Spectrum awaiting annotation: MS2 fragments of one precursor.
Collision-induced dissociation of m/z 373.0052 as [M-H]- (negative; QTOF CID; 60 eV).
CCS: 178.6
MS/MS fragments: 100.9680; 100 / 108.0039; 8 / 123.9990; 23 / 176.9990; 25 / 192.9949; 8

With [M-H]- as the ion type, we get M = 373.0052 + 1.0073 = 374.0125.
Elemental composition C13H9F3N4O2S2 (+1.5 ppm, RDBE 10), picked from 199 formulas within 10 ppm.
Taking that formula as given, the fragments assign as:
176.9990 C7H4F3S-, loss of C6H4N4O2S
100.9680 CF3S-, loss of C12H8N4O2S
Fragment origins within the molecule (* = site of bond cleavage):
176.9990 *c1ccc(SC(F)(F)F)cc1
100.9680 *SC(F)(F)F
Structure: O=S(=O)(Nc1nnc2ccccn12)c1ccc(SC(F)(F)F)cc1 (C13H9F3N4O2S2).
